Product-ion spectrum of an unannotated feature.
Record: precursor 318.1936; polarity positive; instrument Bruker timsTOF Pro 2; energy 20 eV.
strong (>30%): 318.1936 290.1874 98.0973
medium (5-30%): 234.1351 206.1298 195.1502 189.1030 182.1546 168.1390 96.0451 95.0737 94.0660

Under [M+H]+, neutral M equals 318.1936 - 1.0073 = 317.1863 Da.
16 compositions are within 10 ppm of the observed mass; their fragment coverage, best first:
C16H23N5O2 +3.6 ppm, 100%
C11H24ClN9 +6.3 ppm, 97%
C14H28N3O3P -1.6 ppm, 90%
C15H28ClN3O2 -2.1 ppm, 90%
Formula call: C16H23N5O2 | +3.6 ppm | RDBE 8
My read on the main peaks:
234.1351 C11H16N5O+, loss of C5H8O
182.1546 C11H20NO+, loss of C5H4N4O
168.1390 C10H18NO+, loss of C6H6N4O
98.0973 C6H12N+, loss of C10H12N4O2
96.0451 C5H6NO+, loss of C11H18N4O
95.0737 C6H9N+, loss of C10H15N4O2
94.0660 C6H8N+, loss of C10H16N4O2
Portions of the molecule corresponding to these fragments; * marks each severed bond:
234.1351 *N1CCC(Cn2nnc(-c3ccco3)n2)CC1
182.1546 *CC1CCN(C(=O)C(C)(C)C)CC1
168.1390 *C1CCN(C(=O)C(C)(C)C)CC1
98.0973 *CC1CCN(*)CC1
Candidate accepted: CC(C)(C)C(=O)N1CCC(Cn2nnc(-c3ccco3)n2)CC1, C16H23N5O2.
